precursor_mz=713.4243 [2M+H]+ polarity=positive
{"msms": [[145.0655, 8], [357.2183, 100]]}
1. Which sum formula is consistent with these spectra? C21H28N2O3
2. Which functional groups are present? amide; benzene ring; piperidine
3. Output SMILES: C1COC(CC2CCN(C(=O)c3cccc4c3CCC4)CC2)C1C(N)=O
4. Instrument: Bruker timsTOF Pro 2
5. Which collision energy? 40 eV
6. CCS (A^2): 274.9
